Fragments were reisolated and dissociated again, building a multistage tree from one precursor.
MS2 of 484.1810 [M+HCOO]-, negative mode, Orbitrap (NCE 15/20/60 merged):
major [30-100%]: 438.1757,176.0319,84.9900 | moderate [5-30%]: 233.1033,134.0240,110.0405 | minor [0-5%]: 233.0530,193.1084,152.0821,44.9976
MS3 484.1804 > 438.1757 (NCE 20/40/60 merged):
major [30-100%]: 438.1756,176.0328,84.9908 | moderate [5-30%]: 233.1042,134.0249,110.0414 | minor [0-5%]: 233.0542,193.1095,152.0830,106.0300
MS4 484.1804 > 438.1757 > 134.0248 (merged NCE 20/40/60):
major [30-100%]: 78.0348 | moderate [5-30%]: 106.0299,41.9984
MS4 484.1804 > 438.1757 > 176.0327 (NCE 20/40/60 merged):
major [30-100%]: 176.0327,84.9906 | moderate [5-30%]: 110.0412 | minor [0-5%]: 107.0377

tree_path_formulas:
C21H25F3N5O5- -(CH2O2)-> C20H23F3N5O3- -(C13H19F3N4O)-> C7H4NO2-
C21H25F3N5O5- -(CH2O2)-> C20H23F3N5O3- -(C13H18N4O2)-> C7H5F3NO-
MolecularFormula:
C20H24F3N5O3
What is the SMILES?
Cn1nc(C2CCN(CC(=O)Nc3ccc(OC(F)(F)F)cc3)CC2)n(C2CC2)c1=O
